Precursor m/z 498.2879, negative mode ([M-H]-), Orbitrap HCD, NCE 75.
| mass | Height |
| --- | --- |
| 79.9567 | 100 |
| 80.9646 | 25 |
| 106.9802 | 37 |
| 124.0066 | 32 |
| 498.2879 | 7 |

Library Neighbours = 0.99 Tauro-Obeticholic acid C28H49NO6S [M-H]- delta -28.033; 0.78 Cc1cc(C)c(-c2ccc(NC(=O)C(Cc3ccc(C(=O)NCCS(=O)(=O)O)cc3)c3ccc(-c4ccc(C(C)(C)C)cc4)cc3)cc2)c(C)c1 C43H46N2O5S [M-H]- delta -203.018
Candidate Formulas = C27H46FNO2S2 (-0.4 ppm), C19H39F6N5O3 (-1.1 ppm), C27H38FN5O3 (-1.4 ppm), C26H45NO6S (-3.2 ppm), C25H37F4N5O (+3.5 ppm); 52 CHNOPSFCl formulas within 5 ppm
Formula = C26H45NO6S
Fragments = 124.0066 C2H6NO3S-; 106.9802 C2H3O3S-; 80.9646 HO3S-; 79.9567 O3S-
Class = Lipids and lipid-like molecules > Steroids and steroid derivatives > Bile acids, alcohols and derivatives
Np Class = Terpenoids / Steroids
Groups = amide; alcohol; sulfonic acid; steroid-type tetracycle
Smiles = C1CC(C(C)CCC(=O)NCCS(=O)(=O)O)C2(C)C(O)CC3C(CCC4CC(O)CCC43C)C12
Name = Taurodeoxycholic acid
Reported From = Homo sapiens
